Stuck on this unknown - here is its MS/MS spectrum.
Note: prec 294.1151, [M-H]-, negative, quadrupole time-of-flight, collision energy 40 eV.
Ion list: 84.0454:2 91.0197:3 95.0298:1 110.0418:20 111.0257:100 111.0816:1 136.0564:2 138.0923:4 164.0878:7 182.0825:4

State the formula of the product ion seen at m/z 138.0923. C8H12NO-
Which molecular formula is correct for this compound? C15H18FNO4
How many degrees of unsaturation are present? 7
Please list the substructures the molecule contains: carboxylic acid, amide, benzene ring, aryl fluoride
Structural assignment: CC(C)(Oc1ccc(F)cc1)C(=O)NC1CC(C(=O)O)C1
